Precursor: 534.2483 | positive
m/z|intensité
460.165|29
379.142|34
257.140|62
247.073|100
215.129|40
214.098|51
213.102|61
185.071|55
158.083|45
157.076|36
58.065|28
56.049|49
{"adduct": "[M+H]+", "candidate_formulas": "C17H37F6N7OS2 (+0.9 ppm), C30H30F3N5O (+1.5 ppm), C26H44ClNO4S2 (+1.9 ppm), C29H35ClF3N3O (-2.0 ppm), C24H41ClN3O6P (-2.1 ppm); 140 CHNOPSFCl formulas within 5 ppm", "formula": "C30H30F3N5O", "fragments": "379.142 C23H18F3N2+; 257.140 C14H17N4O+; 215.129 C12H15N4+; 213.102 C13H13N2O+; 56.049 C3H6N+", "smiles": "CNC(=O)CCc1cc(-c2ccc(-c3ccc(C(F)(F)F)cc3)cc2)nn1-c1ccc(N2CCNCC2)cc1", "name": "ILK-IN-2", "instrument": "Orbitrap ID-X", "collision_energy": "NCE 60"}
